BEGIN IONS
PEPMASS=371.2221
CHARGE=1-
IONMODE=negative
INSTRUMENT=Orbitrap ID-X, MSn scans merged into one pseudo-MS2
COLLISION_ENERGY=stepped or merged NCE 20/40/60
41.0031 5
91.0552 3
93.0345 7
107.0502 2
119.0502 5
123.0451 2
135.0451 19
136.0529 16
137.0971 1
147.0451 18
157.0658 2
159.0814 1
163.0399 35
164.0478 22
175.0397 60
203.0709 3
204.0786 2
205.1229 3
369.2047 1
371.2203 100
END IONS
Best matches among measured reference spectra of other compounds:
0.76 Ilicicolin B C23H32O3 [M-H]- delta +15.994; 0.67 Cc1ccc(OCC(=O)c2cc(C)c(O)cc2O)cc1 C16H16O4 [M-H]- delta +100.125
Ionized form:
[M-H]-
Candidate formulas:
C23H32O4 (-1.8 ppm), C14H34FN4O4P (-2.1 ppm), C14H31F3N6S (+2.9 ppm), C18H35F3O2S (-4.3 ppm), C14H26F2N10 (-4.4 ppm); 19 CHNOPSFCl formulas within 5 ppm
Neutral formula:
C23H32O4
Identify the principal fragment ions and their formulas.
164.0478 C9H8O3-; 163.0399 C9H7O3-; 147.0451 C9H7O2-; 136.0529 C8H8O2-; 135.0451 C8H7O2-; 119.0502 C8H7O-; 93.0345 C6H5O-; 41.0031 C2HO-
Total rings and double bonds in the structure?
8
Can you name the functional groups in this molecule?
ketone, aldehyde, phenol, benzene ring
Compound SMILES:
CC(=CCc1c(O)cc(C)c(C=O)c1O)CCC1(C)C(C)CCC(=O)C1C
Chemical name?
LL-Z1272.Episilon
